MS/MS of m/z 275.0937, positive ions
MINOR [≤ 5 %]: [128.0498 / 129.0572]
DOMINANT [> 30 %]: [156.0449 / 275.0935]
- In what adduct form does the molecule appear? [M+H]+
- Predicted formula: C16H10N4O
- Elemental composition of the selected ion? C16H11N4O+
- MS2 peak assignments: 128.0498 C9H6N+
- Write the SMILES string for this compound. c1ccc(-c2noc(-c3cccc4cnccc34)n2)nc1
- Instrument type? Bruker timsTOF Pro 2
- Which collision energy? 20 eV
- CCS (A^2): 166.8
